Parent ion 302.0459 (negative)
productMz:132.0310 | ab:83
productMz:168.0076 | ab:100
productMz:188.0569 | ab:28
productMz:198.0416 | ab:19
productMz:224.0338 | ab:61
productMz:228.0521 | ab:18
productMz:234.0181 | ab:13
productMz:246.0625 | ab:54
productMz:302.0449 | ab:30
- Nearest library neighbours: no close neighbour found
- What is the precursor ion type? [M-H]-
- Formula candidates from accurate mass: C16H11F2NOS (+0.8 ppm), C10H11ClFN5O3 (-0.9 ppm), C8H7F2N7O4 (+1.4 ppm); 29 CHNOPSFCl formulas within 5 ppm
- So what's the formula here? C10H11ClFN5O3
- For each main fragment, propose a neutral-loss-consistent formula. 246.0625 C10H8N5O3-, 224.0338 C8H7ClN5O-, 188.0569 C8H6N5O-, 168.0076 C5H3ClN5-, 132.0310 C5H2N5-
- Translate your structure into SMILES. Nc1nc(Cl)nc2c1ncn2C1OC(CO)C(O)C1F
- Putative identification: Clofarabine
- Instrument: Orbitrap ID-X
- Which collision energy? NCE 30
